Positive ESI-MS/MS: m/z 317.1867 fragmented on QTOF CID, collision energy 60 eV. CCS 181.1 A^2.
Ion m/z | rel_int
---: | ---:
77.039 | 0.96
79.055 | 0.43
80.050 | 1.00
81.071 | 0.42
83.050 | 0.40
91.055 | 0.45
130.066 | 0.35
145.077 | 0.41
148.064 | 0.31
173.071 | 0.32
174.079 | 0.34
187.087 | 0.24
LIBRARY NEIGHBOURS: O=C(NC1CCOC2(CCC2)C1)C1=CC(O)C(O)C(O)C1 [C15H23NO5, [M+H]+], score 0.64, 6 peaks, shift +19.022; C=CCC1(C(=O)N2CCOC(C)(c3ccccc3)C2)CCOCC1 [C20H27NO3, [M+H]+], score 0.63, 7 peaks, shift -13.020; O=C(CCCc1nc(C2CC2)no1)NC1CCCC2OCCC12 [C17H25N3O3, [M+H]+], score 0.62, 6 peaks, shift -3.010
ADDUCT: [M+H]+
NEUTRAL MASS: 316.1787
FORMULA: C18H24N2O3
SMILES: COCC(Nc1ccc2nc(C3CC3)oc2c1)C1CCOCC1
